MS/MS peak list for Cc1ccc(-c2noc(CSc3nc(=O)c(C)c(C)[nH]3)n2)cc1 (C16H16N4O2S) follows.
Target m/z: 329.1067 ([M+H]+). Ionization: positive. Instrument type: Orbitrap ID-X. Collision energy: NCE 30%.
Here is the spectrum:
110.0602 37
133.0762 2 C8H9N2+
169.0433 100 C7H9N2OS+
197.0382 67
